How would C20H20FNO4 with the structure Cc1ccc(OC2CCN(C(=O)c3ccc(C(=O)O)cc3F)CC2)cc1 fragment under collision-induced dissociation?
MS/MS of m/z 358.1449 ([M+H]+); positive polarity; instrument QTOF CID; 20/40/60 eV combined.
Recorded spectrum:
strong (>30%): 167.015 [C8H4FO3+] 250.088 [C13H13FNO3+]
medium (5-30%): 83.029 358.146 [C20H21FNO4+] 139.020 [C7H4FO2+]
weak (<5%): 196.041 [C9H7FNO3+]
CCS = 191.0
